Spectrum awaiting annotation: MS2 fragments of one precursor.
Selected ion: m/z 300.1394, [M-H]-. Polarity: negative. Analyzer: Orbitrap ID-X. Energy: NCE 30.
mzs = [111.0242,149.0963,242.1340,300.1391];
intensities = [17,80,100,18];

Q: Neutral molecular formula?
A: C18H20FNO2
Q: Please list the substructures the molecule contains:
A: carbamate; benzene ring; aryl fluoride
Q: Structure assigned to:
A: 4-tert-butylbenzyl 4-fluorophenylcarbamate
Q: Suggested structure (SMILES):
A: CC(C)(C)c1ccc(COC(=O)Nc2ccc(F)cc2)cc1
